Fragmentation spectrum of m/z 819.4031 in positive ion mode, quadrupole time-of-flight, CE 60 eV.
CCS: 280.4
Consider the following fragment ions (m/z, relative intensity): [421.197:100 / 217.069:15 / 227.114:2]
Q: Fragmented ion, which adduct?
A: [2M+Na]+
Q: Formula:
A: C20H26N6O3
Q: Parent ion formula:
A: C40H52N12NaO6+
Q: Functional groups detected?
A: amide; urea; benzene ring; piperidine; pyrazole
Q: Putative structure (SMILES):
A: CN(C)C(=O)Cn1cc(NC(=O)N2CCC(NC(=O)c3ccccc3)CC2)cn1
